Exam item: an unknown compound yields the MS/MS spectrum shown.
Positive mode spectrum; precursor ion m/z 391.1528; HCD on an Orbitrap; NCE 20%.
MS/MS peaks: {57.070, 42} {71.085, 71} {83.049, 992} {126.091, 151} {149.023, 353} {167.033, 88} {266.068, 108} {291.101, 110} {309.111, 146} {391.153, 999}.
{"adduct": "[M+H]+", "neutral_mass": "390.1459", "precursor_ion": "C19H24ClN4O3+", "fragments": "309.111 C14H18ClN4O2+, 291.101 C14H16ClN4O+, 126.091 C7H12NO+, 83.049 C5H7O+, 71.085 C5H11+", "diagnostic_ions": "57.070 = butyl cation", "formula": "C19H23ClN4O3", "rdbe": "10", "groups": "amide; benzene ring; morpholine; aryl chloride", "smiles": "CCCc1nc(C(=O)N2CCOCC23CCOC3)nn1-c1ccccc1Cl"}
